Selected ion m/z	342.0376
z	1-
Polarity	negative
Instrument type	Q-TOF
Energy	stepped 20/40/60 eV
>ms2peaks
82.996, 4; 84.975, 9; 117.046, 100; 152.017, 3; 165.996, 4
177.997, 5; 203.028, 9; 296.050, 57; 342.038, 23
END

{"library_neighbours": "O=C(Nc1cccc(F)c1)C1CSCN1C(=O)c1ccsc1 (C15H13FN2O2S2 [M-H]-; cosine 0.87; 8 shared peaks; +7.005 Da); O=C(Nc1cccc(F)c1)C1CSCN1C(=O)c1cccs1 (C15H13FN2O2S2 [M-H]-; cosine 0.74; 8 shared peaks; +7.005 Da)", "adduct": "[M-H]-", "formula": "C16H13N3O2S2", "fragments": "296.050 C15H10N3O2S-, 203.028 C10H7N2OS-, 177.997 C8H4NO2S-, 165.996 C7H4NO2S-, 117.046 C7H5N2-, 84.975 C3HOS-, 82.996 C4H3S-", "smiles": "N#Cc1ccc(NC(=O)C2CSCN2C(=O)c2ccsc2)cc1", "name": "N-(4-cyanophenyl)-3-(thiophene-3-carbonyl)-1,3-thiazolidine-4-carboxamide"}
